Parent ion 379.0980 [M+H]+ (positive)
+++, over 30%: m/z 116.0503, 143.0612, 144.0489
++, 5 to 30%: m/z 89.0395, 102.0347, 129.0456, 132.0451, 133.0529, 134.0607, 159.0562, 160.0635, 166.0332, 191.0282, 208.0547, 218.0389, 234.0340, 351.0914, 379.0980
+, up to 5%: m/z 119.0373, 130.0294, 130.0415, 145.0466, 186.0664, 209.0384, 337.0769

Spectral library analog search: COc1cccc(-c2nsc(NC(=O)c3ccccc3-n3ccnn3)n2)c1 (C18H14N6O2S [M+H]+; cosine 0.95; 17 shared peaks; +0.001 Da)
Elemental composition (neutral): C18H14N6O2S
Major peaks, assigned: 218.0389 C10H8N3OS+; 208.0547 C9H10N3OS+; 191.0282 C9H7N2OS+; 129.0456 C8H5N2+; 102.0347 C7H4N+; 89.0395 C7H5+
Molecular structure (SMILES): COc1ccc(-c2nsc(NC(=O)c3ccccc3-n3ccnn3)n2)cc1
Record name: N-[3-(4-methoxyphenyl)-1,2,4-thiadiazol-5-yl]-2-(1H-1,2,3-triazol-1-yl)benzamide
Instrument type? Bruker timsTOF Pro 2
Energy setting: 20/40/60 eV combined
CCS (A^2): 188.0
